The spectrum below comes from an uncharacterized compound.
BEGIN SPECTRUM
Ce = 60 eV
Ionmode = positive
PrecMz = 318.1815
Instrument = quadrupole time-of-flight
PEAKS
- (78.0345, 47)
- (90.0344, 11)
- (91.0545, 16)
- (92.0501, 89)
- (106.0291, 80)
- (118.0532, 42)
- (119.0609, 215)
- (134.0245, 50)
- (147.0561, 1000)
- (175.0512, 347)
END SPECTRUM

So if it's [M+H]+, the molecule itself is 318.1815 - 1.0073 = 317.1742 Da.
Candidate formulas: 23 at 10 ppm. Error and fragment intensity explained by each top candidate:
C17H23N3O3 +0.9 ppm, 100%
C10H23N9OS -1.3 ppm, 26%
C12H24ClN7O +3.6 ppm, 29%
C13H19N9O +9.4 ppm, 79%
The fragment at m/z 175.0512 argues against C13H19N9O, since only C17H23N3O3 gives a fit, namely C9H7N2O2+.
With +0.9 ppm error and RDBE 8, C17H23N3O3 fits the fragments better than the alternatives.
Fragments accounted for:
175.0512 C9H7N2O2+, loss of C8H17NO
147.0561 C8H7N2O+, loss of C9H17NO2
119.0609 C7H7N2+, loss of C10H17NO3
92.0501 C6H6N+, loss of C11H18N2O3
78.0345 C5H4N+, loss of C12H20N2O3
Record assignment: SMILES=COCC1CCCCN(C(=O)c2cn(C)nc2-c2ccoc2)C1; formula=C17H23N3O3
